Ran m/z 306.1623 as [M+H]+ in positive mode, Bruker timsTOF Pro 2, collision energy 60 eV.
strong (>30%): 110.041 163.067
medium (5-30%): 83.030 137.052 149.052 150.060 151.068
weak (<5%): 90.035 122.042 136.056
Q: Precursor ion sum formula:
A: C16H21FN3O2+
Q: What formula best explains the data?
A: C16H20FN3O2
Q: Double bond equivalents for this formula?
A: 8
Q: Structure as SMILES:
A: CC1OCCCC1C(=O)NCCc1nc2cc(F)ccc2[nH]1
